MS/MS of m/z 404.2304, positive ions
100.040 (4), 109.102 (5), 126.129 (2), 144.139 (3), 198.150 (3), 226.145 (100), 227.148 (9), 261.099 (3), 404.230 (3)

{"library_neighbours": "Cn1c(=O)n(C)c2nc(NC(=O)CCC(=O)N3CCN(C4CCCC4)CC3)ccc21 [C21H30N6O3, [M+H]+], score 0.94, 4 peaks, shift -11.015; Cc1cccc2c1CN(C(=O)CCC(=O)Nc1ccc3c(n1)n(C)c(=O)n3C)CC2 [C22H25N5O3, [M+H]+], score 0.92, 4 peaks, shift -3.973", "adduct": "[M+H]+", "formula": "C20H29N5O4", "fragments": "226.145 C12H20NO3+; 198.150 C11H20NO2+; 109.102 C8H13+; 100.040 C4H6NO2+", "smiles": "CCCC1(CO)CCN(C(=O)CCC(=O)Nc2ccc3c(n2)n(C)c(=O)n3C)C1", "instrument": "Bruker timsTOF Pro 2", "collision_energy": "stepped 20/40/60 eV", "ccs": "207.3"}
